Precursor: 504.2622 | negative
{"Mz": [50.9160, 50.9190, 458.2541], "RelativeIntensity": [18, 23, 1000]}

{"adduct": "[M+HCOO]-", "formula": "C27H33N5O2", "fragments": "458.2541 C27H32N5O2-", "smiles": "c1cccc(-n2ncc(C(=O)NCc3ccc(C(=O)NCCCC4CCCCC4)cc3)c2N)c1", "instrument": "Orbitrap ID-X", "collision_energy": "NCE 20%"}
